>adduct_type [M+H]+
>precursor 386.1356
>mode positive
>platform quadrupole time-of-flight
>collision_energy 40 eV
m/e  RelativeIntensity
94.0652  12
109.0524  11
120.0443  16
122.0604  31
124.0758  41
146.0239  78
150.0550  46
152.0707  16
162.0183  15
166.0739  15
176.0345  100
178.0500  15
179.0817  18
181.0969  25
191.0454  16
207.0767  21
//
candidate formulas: C19H25ClFNO2S (+1.2 ppm), C19H19N3O6 (+2.4 ppm), C11H24ClN7O4S (-4.1 ppm), C12H24FN5O4S2 (+7.7 ppm); 118 CHNOPSFCl formulas within 10 ppm
formula: C19H19N3O6
rdbe: 12
groups: ester; amide; methoxy; benzene ring
smiles: CNC(=O)c1ccc(OC)c(NC(=O)C(=O)Nc2ccc(C(=O)OC)cc2)c1
